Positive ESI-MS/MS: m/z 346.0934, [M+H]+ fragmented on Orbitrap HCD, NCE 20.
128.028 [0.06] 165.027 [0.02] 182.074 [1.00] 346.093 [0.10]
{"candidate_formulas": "C11H21Cl2N3O5 (+0.9 ppm), C18H19NO2S2 (+1.2 ppm), C9H17ClFN5O6 (+2.9 ppm), C13H14F3N5OS (-2.9 ppm), C16H16N3O4P (-5.0 ppm); 42 CHNOPSFCl formulas within 5 ppm", "formula": "C13H14F3N5OS", "fragments": "182.074 C8H12N3S+, 128.028 C4H6N3S+", "smiles": "Cc1nsc(N2CCC(Oc3nccc(C(F)(F)F)n3)CC2)n1"}
